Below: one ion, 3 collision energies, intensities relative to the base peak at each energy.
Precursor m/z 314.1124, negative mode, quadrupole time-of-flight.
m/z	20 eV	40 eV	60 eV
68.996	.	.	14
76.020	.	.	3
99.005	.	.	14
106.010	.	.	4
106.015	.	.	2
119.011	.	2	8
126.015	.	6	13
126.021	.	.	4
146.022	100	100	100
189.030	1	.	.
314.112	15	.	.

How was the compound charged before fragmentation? [M-H]-. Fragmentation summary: 146.022 C6H3F3N-; 126.015 C6H2F2N-; 68.996 CF3-. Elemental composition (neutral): C14H16F3N3O2. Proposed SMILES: O=C(NCCC(=O)N1CCCC1)c1cnccc1C(F)(F)F.
